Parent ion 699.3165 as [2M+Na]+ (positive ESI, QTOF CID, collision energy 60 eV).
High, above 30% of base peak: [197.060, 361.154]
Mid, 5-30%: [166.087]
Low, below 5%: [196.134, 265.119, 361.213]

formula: C20H22N2O3
smiles: CC(=O)N1CCCN(C(=O)c2ccc(Oc3ccccc3)cc2)CC1
